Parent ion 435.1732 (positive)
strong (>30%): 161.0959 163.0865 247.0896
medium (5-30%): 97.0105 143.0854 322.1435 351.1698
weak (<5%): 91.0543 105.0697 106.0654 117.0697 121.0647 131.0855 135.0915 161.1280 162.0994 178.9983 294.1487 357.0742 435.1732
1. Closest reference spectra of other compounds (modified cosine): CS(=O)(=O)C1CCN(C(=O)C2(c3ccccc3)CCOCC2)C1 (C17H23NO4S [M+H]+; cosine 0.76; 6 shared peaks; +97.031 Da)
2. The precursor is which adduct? [M+H]+
3. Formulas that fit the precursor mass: C25H26N2O3S (-1.1 ppm), C12H22F4N8O5 (+2.3 ppm), C19H37Cl2FOS2 (+2.8 ppm), C16H26F4N2O7 (-3.9 ppm); 97 CHNOPSFCl formulas within 5 ppm
4. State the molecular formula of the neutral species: C25H26N2O3S
5. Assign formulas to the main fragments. 247.0896 C13H15N2OS+, 163.0865 C9H11N2O+, 161.0959 C11H13O+
6. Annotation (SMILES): O=C(Cc1ccc(NC(=O)C2(c3ccccc3)CCOCC2)cc1)NCc1cccs1
7. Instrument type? Orbitrap ID-X
8. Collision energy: NCE 20%
